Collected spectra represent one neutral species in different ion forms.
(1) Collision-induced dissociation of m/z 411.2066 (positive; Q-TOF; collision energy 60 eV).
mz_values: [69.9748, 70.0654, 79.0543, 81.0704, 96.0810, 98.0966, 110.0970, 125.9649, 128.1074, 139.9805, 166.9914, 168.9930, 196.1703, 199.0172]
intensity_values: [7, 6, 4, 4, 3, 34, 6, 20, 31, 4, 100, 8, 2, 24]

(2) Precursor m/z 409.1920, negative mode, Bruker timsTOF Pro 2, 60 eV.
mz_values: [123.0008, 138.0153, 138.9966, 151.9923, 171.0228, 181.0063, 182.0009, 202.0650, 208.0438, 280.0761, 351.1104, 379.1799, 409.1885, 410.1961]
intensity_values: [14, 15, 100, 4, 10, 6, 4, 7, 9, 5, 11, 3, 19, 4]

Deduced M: 410.1993 from 411.2066 as [M+H]+, 410.1993 from 409.1920 as [M-H]-.
1. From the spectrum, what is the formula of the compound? C19H30N4O4S
2. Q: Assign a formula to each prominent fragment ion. from the [M-H]- precursor, 202.0650 C7H12N3O2S-; 181.0063 C7H5N2O2S-; 171.0228 C6H7N2O2S-; 138.9966 C5H3N2OS-; 123.0008 C5H3N2S-
3. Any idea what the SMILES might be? COC(=O)c1c(C)nsc1NC(=O)N1CCC(CN2CC(C)OC(C)C2)CC1
